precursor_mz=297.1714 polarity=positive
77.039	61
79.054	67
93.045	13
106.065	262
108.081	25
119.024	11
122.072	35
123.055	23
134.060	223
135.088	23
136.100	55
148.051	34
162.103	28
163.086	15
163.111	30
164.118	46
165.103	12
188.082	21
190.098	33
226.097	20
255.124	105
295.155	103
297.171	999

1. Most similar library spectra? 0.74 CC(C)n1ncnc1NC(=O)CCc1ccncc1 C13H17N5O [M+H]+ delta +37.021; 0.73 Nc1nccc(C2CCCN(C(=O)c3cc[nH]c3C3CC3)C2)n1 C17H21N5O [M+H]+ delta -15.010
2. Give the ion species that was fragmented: [M+H]+
3. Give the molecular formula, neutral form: C17H20N4O
4. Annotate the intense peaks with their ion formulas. 255.124 C14H15N4O+, 134.060 C8H8NO+, 106.065 C7H8N+
5. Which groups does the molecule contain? amide; pyridine; pyrrolidine
6. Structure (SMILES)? c1(NC(=O)c2ccc(C)nc2C)ccc(N2CCCC2)nc1
7. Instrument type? Bruker timsTOF Pro 2
8. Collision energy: stepped 20/40/60 eV
9. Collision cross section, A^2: 179.7
